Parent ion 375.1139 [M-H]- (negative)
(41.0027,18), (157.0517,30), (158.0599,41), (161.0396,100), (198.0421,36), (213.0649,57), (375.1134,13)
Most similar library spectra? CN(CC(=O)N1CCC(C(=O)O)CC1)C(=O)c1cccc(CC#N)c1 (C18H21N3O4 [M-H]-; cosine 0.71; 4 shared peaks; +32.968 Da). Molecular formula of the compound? C22H17FN2O3. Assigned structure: O=C(c1ccc(-c2ccc(F)cc2)o1)N(C)Cc1cc(=O)[nH]c2ccccc12. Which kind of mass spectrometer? Orbitrap ID-X. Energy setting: NCE 45%.
